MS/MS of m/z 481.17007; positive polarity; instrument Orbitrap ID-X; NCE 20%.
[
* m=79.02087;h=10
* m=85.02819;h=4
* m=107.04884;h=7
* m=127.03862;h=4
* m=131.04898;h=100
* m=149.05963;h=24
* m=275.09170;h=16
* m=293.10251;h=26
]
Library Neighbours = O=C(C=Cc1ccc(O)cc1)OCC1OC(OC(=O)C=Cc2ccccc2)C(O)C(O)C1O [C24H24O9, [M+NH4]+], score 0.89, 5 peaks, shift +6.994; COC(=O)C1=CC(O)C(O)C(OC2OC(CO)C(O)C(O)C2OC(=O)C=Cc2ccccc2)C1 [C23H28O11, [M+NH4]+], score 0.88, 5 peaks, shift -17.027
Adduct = [M+H]+
Neutral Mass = 480.1632
Candidate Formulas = C23H27F2N2O5P (+0.5 ppm), C23H28O11 (-0.8 ppm), C21H27F3O9 (+4.3 ppm); 171 CHNOPSFCl formulas within 5 ppm
Formula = C23H28O11
Smiles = COC(=O)C1=CC(O)C(O)C(OC2OC(COC(=O)C=Cc3ccccc3)C(O)C(O)C2O)C1
